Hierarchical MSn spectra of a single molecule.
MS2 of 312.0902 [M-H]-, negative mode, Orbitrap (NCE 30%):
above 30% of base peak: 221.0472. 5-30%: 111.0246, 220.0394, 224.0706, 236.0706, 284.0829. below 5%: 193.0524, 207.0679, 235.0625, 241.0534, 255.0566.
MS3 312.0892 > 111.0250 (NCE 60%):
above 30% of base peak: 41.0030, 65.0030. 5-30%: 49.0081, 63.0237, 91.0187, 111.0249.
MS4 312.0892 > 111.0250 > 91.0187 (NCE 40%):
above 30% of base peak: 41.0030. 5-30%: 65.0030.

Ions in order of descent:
C15H11FN5O2- -(C9H7N5O)-> C6H4FO- -(FH)-> C6H3O-
Question: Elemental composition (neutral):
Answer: C15H12FN5O2
Question: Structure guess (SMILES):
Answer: C(=O)(Nc1cccc(-c2nn[nH]n2)c1)c1ccc(OC)cc1F
